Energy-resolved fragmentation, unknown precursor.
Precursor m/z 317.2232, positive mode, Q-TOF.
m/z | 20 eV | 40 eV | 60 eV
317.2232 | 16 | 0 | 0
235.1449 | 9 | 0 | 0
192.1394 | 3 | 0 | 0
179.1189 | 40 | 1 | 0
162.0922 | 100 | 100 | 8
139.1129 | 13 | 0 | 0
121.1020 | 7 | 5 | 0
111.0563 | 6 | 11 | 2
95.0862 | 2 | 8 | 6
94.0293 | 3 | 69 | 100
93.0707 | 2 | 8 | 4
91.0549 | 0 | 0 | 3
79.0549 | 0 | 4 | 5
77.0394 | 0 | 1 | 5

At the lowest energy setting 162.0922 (C10H12NO+) is the base peak; at the highest, 94.0293 (C5H4NO+) is.
- Precursor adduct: [M+H]+
- List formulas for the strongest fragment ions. 179.1189 C10H15N2O+; 162.0922 C10H12NO+; 139.1129 C9H15O+; 111.0563 C5H7N2O+; 94.0293 C5H4NO+
- Write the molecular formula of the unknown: C19H28N2O2
- Putative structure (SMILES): O=C(NC1CCOC2(CCCC2)C1)c1cccn1C1CCCC1
